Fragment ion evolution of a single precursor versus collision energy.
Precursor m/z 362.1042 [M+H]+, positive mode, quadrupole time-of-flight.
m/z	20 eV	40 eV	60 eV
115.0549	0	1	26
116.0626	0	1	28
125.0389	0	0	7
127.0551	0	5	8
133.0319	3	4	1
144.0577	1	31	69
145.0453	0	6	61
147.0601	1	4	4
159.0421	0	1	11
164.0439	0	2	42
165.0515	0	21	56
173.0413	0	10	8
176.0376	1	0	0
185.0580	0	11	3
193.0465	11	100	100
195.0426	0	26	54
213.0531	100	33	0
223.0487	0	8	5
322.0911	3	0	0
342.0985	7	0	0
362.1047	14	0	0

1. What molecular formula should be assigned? C16H18F3NO3S
2. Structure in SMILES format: O=C(NC1CCS(=O)(=O)CC1)C1CC1c1ccccc1C(F)(F)F
